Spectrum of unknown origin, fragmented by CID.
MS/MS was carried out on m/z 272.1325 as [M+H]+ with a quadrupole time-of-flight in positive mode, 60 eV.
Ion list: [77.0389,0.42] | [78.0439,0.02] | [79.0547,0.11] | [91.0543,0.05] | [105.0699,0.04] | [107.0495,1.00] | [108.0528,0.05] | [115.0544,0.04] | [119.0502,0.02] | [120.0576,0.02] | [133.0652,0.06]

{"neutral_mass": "271.1242", "formula": "C13H21NO3S", "smiles": "c1(CCCNS(=O)(=O)CCCC)ccc(O)cc1"}
